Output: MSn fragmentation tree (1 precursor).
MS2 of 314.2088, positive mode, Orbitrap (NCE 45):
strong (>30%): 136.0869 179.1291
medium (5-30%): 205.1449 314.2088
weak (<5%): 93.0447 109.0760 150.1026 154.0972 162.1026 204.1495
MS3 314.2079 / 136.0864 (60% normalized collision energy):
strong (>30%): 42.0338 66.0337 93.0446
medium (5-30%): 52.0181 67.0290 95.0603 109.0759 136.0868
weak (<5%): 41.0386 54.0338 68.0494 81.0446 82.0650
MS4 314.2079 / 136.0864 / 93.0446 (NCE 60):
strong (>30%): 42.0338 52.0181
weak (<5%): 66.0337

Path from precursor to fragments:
C16H24N7+, minus C9H14N4 gives C7H10N3+, minus C2H5N gives C5H5N2+
ADDUCT: [M+H]+
FORMULA: C16H23N7
SMILES: Cc1cc(N(C)C)nc(N2CCN(c3nccnc3C)CC2)n1
